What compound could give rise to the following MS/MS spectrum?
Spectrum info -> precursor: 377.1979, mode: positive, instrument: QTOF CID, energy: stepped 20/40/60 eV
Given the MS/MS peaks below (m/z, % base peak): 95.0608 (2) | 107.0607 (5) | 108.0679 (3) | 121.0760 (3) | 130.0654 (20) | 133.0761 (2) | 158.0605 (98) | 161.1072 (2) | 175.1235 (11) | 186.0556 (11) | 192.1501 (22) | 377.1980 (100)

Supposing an [M+H]+ ion, M works out to 377.1979 - 1.0073 = 376.1906 Da.
The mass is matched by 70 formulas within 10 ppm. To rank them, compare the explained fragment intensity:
C19H25FN4O3 -1.2 ppm, 100%
C13H26FN8O2P +1.6 ppm, 100%
C22H24N4O2 +1.9 ppm, 100%
Coverage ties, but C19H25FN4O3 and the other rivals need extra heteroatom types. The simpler C22H24N4O2 is right (+1.9 ppm; RDBE 13).
My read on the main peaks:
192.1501 C11H18N3+, loss of C11H7NO2
186.0556 C11H8NO2+, loss of C11H17N3
175.1235 C11H15N2+, loss of C11H10N2O2
158.0605 C10H8NO+, loss of C12H17N3O
130.0654 C9H8N+, loss of C13H17N3O2
107.0607 C6H7N2+, loss of C16H18N2O2
Likely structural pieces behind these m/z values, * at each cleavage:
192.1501 *NCC1CCN(c2ccncc2)CC1
186.0556 *C(=O)Cc1cc2ccccc2[nH]c1=O
175.1235 *CC1CCN(c2ccncc2)CC1
158.0605 *Cc1cc2ccccc2[nH]c1=O
Output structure O=C(Cc1cc2ccccc2[nH]c1=O)NCC1CCN(c2ccncc2)CC1, formula C22H24N4O2.
